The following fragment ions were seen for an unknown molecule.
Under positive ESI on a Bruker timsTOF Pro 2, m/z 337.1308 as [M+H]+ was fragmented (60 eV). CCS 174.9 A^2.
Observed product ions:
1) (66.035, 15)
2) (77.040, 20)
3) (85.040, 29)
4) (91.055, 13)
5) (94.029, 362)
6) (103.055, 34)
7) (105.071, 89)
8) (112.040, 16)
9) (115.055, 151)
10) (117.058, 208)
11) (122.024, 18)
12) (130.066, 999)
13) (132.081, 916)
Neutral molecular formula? C18H16N4O3
SMILES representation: c1cnc(C(=O)N2Cc3ccccc3CC2c2nnc(C)o2)c(O)c1
